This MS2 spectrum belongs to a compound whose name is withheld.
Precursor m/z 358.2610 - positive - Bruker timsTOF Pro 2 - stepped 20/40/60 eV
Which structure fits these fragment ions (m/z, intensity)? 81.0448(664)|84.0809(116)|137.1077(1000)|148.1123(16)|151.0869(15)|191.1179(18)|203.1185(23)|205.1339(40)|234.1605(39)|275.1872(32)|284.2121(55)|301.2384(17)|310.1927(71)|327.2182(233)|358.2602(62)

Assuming [M+H]+, subtracting the adduct gives 358.2610 - 1.0073 = 357.2537 Da for the neutral.
11 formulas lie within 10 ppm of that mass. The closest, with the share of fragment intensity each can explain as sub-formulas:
C17H32FN5O2 -0.8 ppm, 87%
C18H36N3O2P -2.2 ppm, 80%
C20H31N5O +2.4 ppm, 97%
C19H36ClN3O -2.7 ppm, 76%
C17H35N5OS -7.0 ppm, 77%
Fragment-based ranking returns C20H31N5O; error = +2.4 ppm, RDBE = 8.
Diagnostic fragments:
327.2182 C19H27N4O+, loss of methylamine (CH5N)
310.1927 C19H24N3O+, loss of CH8N2
284.2121 C18H26N3+, loss of C2H6N2O
205.1339 C12H17N2O+, loss of C8H15N3
137.1077 C8H13N2+, loss of C12H19N3O
84.0809 C5H10N+, loss of C15H22N4O; tetrahydropyridinium (piperidine type)
81.0448 C4H5N2+, loss of C16H27N3O
For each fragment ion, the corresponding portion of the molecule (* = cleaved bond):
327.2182 *C(=O)c1ccc(C2CCCCN2Cc2cnn(CC(C)C)c2)n1C
137.1077 *Cc1cnn(CC(C)C)c1
84.0809 *C1CCCCN1*
Final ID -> CNC(=O)c1ccc(C2CCCCN2Cc2cnn(CC(C)C)c2)n1C | C20H31N5O
